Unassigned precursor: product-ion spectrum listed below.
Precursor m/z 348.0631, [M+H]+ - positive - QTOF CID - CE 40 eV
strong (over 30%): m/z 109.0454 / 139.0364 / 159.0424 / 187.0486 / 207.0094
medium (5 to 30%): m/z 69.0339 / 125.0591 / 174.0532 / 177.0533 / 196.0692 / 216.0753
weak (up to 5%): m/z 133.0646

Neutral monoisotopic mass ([M+H]+): 348.0631 - 1.0073 = 347.0558 Da
A 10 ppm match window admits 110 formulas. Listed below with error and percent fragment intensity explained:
C15H10FN3O6 +1.3 ppm, 100%
C13H12F3N3O3S +1.9 ppm, 100%
C12H11F2N3O7 -2.0 ppm, 100%
Fragments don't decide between C13H12F3N3O3S and C15H10FN3O6 here. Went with C13H12F3N3O3S (+1.9 ppm, RDBE 8).
Main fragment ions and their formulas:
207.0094 C8H6F3OS+, loss of C5H7N3O2
159.0424 C8H6F3+, loss of C5H7N3O3S
The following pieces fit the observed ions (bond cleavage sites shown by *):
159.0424 *c1ccc(CC(F)(F)F)cc1
Taken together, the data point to N-(5-cyclopropyl-1,2,4-oxadiazol-3-yl)-4-(2,2,2-trifluoroethyl)benzene-1-sulfonamide (C13H12F3N3O3S; O=S(=O)(Nc1noc(C2CC2)n1)c1ccc(CC(F)(F)F)cc1).
